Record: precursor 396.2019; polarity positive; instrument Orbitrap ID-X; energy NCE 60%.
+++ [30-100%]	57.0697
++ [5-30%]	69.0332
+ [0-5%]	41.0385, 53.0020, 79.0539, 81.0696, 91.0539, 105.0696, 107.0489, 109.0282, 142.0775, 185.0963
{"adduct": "[M+NH4]+", "formula": "C20H26O7", "class": "Prenol lipids / Terpene lactones", "smiles": "C=C1C(=O)OC2C1CC(=O)C(C)C(O)(C(=O)C=CC)C2OC(=O)C(C)CC", "reported_from": "Ratibida columnifera"}
